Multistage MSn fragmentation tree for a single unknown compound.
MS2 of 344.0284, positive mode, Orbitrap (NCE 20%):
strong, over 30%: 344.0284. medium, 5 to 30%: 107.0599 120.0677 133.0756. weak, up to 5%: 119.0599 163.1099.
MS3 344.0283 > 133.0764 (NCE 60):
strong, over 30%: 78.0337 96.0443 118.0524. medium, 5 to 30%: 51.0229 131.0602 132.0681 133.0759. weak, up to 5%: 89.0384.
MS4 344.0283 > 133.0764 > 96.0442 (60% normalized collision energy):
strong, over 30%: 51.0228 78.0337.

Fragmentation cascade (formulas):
C13H15ClN3O2S2+ -(C5H6ClNO2S2)-> C8H9N2+
Question: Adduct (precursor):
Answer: [M+H]+
Question: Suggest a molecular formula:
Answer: C13H14ClN3O2S2
Question: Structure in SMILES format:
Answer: Clc1ccc(S(=O)(=O)N(C)C2CN(c3ccccn3)C2)s1
